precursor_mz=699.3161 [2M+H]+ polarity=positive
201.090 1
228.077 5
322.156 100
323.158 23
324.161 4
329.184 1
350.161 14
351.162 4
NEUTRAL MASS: 349.1539
FORMULA: C19H19N5O2
FRAGMENTS: 350.161 C19H20N5O2+, 322.156 C19H20N3O2+, 228.077 C12H10N3O2+
RDBE: 13
NAME: 3-[3-(but-3-yn-1-yl)-3H-diazirin-3-yl]-N-{9-oxo-1H,2H,3H,9H-pyrrolo[2,1-b]quinazolin-7-yl}propanamide
SMILES: C#CCCC1(CCC(=O)Nc2ccc3nc4n(c(=O)c3c2)CCC4)N=N1
INSTRUMENT: Bruker timsTOF Pro 2
COLLISION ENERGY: 40 eV
CCS: 257.1
